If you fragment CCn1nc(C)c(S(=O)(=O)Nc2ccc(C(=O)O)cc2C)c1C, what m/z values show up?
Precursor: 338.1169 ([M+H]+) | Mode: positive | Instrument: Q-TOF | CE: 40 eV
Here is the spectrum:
124.100 100 C7H12N2+
109.077 33 C6H9N2+
151.064 12 C8H9NO2+
134.060 6 C8H8NO+
187.055 4
150.056 4 C8H8NO2+
96.069 4 C5H8N2+
106.066 4 C7H8N+
108.082 4 C7H10N+
95.061 3 C5H7N2+
178.098 2
